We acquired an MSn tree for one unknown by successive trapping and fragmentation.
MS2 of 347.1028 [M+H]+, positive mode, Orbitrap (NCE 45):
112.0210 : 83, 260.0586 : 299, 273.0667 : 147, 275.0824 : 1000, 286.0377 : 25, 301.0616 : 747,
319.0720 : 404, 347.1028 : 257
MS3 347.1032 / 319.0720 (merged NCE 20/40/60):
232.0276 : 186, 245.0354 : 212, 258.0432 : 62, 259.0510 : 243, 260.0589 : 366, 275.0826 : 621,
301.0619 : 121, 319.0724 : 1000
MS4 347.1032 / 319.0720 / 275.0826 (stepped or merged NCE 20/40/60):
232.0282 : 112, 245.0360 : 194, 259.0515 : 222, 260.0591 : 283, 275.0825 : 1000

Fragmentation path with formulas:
C15H18F3N2O2S+, minus C2H4 gives C13H14F3N2O2S+, minus CO2 gives C12H14F3N2S+
Proposed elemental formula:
C15H17F3N2O2S
Top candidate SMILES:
CCOC(=O)c1sc2nc(C(C)(C)C)cc(C(F)(F)F)c2c1N
